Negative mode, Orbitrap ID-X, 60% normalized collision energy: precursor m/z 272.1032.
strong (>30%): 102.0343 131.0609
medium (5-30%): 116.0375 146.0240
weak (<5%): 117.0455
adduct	[M-H]-
precursor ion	C14H14N3O3-
fragments	131.0609 C8H7N2-; 116.0375 C7H4N2-; 102.0343 C7H4N-
formula	C14H15N3O3
groups	carboxylic acid; amide; benzene ring; pyrrolidine; pyrazole
smiles	Cn1nc(C(=O)N2CCC(C(=O)O)C2)c2ccccc21
